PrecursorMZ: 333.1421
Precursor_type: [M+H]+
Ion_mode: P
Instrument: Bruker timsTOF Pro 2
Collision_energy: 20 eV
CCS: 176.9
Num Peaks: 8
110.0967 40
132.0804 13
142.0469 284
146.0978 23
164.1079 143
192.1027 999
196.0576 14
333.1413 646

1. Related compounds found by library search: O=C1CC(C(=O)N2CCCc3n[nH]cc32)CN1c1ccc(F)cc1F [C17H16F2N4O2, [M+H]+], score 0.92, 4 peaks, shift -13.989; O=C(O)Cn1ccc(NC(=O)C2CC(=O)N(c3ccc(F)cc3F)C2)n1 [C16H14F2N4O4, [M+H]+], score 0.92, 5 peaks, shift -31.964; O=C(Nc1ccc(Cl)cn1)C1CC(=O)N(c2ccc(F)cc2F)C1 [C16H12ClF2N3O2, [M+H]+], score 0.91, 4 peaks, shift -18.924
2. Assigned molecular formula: C18H18F2N2O2
3. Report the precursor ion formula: C18H19F2N2O2+
4. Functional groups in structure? amide, lactam, benzene ring, piperidine, aryl fluoride, alkyne
5. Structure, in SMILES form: C#CC1CCCN(C(=O)C2CC(=O)N(c3ccc(F)c(F)c3)C2)C1
6. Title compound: 1-(3,4-difluorophenyl)-4-(3-ethynylpiperidine-1-carbonyl)pyrrolidin-2-one
